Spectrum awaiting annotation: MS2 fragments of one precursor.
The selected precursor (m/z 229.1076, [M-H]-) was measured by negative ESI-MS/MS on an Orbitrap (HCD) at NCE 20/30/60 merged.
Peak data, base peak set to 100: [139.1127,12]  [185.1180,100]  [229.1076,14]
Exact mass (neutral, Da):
230.1154
Which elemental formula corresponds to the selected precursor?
C11H17O5-
Label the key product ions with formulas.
185.1180 C10H17O3-, 139.1127 C9H15O-
Looking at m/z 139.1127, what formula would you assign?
C9H15O-
Losses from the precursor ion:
CO2 (carbon dioxide) to 185.1180
Proposed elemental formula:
C11H18O5
How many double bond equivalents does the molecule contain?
3
Class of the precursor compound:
Hydroxy acids and derivatives / Medium-chain hydroxy acids and derivatives
Identify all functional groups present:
carboxylic acid, alcohol
Predicted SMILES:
C=C(C(=O)O)C(CCCCCCO)C(=O)O
Which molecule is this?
2-(6-hydroxyhexyl)-3-methylidenebutanedioic acid
